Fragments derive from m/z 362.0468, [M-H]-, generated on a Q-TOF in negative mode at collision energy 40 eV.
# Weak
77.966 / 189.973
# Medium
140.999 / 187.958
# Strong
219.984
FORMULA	C14H18ClNO6S
SMILES	c1cc(Cl)cc(OC)c1S(=O)(=O)NCC1(C(=O)O)CCOCC1
NAME	4-[(4-chloro-2-methoxybenzenesulfonamido)methyl]oxane-4-carboxylic acid
